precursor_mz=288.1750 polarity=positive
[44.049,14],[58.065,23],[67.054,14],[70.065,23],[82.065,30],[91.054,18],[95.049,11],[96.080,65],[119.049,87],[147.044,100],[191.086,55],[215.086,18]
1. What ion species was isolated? [M+H]+
2. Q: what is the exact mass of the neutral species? 287.1674
3. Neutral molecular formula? C21H21N
4. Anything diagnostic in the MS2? 91.054 = benzyl/tropylium
5. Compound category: Benzenoids > Dibenzocycloheptenes
6. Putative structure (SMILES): CN1CCC(=C2c3ccccc3C=Cc3ccccc32)CC1
7. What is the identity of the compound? Cyproheptadine
8. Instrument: Orbitrap ID-X
9. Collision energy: NCE 60
